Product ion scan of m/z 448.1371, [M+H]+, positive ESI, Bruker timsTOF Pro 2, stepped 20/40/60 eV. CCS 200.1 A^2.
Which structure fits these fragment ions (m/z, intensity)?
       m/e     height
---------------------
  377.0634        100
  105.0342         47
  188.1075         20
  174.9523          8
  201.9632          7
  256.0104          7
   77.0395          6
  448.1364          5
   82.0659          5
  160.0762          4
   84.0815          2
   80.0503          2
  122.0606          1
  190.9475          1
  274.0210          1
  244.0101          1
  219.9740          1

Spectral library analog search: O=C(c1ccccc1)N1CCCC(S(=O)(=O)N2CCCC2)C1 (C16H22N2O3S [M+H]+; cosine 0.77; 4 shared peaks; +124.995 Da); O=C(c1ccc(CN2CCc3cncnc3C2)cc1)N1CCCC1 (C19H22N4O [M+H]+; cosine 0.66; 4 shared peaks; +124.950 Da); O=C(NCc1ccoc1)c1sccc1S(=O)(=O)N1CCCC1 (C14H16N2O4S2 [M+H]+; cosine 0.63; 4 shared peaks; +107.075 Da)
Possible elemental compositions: C21H25N3O4S2 (+2.6 ppm), C12H26ClF4N5O4S (-7.1 ppm), C12H27Cl2N9O3S (-8.1 ppm); 249 CHNOPSFCl formulas within 10 ppm
Top-ranked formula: C21H25N3O4S2
Proposed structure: O=C(NC1CCN(C(=O)c2sccc2S(=O)(=O)N2CCCC2)CC1)c1ccccc1
